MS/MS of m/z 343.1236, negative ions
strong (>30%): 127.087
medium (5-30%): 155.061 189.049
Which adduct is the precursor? [M-H]-
Molecule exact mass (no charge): 344.1307
Formulas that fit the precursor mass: C9H22ClFN8OS (-0.3 ppm), C17H20N4O2S (+0.5 ppm), C14H27ClFO4P (-3.1 ppm), C11H22F2N4O4S (-6.1 ppm); 69 CHNOPSFCl formulas within 10 ppm
Give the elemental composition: C17H20N4O2S
State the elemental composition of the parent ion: C17H19N4O2S-
What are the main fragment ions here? 189.049 C10H9N2S-; 127.087 C6H11N2O-
Annotated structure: Cc1ccc(-c2ncccc2NC(=O)N2CCCC(C(N)=O)C2)s1
Instrument: Bruker timsTOF Pro 2
Which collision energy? 40 eV
CCS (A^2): 192.8
